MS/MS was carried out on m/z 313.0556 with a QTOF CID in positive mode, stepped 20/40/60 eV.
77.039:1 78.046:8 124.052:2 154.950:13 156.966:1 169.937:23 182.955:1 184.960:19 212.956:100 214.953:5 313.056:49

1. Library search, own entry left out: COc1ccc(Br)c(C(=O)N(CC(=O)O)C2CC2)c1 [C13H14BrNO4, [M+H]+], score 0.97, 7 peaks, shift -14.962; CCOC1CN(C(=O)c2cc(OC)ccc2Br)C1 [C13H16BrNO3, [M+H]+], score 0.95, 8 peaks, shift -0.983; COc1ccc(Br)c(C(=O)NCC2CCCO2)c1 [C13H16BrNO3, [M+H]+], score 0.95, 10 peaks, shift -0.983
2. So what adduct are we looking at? [M+H]+
3. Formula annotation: C13H17BrN2O2
4. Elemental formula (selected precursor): C13H18BrN2O2+
5. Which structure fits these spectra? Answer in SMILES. c1(Br)ccc(OC)cc1C(=O)N1CCC(CN)C1
